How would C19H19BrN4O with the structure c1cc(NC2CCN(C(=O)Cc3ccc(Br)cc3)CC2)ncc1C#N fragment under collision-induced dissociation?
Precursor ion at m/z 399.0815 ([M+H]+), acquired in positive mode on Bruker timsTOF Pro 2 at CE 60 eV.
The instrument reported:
84.0812:14[C5H10N+] 89.0390:5[C7H5+] 90.0466:8[C7H6+] 120.0567:3[C6H6N3+] 168.9655:100[C7H6Br+]
